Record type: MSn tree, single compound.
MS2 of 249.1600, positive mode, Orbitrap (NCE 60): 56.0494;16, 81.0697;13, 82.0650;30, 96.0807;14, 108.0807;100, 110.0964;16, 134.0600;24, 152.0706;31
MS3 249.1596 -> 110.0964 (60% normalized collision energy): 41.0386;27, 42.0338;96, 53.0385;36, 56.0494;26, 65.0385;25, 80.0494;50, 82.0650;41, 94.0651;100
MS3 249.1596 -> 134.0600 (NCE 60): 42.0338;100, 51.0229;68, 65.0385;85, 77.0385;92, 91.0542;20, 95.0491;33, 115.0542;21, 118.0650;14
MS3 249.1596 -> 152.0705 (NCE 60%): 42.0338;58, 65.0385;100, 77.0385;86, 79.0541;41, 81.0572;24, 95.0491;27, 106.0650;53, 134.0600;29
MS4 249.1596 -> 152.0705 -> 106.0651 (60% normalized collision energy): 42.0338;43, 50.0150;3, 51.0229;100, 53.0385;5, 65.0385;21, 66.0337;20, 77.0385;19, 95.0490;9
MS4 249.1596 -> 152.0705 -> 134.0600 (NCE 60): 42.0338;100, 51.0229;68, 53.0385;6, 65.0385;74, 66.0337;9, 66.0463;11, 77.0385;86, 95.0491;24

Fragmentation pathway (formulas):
C14H21N2O2+ -(C7H9NO2)-> C7H12N+
C14H21N2O2+ -(C6H13NO)-> C8H8NO+
C14H21N2O2+ -(C6H11N)-> C8H10NO2+ -(CH2O2)-> C7H8N+
C14H21N2O2+ -(C6H11N)-> C8H10NO2+ -(H2O)-> C8H8NO+
- Which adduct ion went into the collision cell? [M+H]+
- Predicted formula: C14H20N2O2
- Propose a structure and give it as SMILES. Cc1cc(C(=O)O)c(C)n1C1CN2CCC1CC2
